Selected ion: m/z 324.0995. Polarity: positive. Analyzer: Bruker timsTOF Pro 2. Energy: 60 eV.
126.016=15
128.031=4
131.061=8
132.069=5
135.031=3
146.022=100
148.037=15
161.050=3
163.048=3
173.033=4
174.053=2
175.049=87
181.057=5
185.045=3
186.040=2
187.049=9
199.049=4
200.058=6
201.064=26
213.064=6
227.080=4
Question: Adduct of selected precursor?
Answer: [M+H]+
Question: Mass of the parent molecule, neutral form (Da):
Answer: 323.0915
Question: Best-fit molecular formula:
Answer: C12H16F3N3O2S
Question: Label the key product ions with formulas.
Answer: 201.064 C9H8F3N2+; 175.049 C7H6F3N2+; 146.022 C6H3F3N+
Question: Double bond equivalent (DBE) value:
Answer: 5
Question: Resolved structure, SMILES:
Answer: CS(=O)(=O)NC1CCN(c2ccc(C(F)(F)F)cn2)CC1
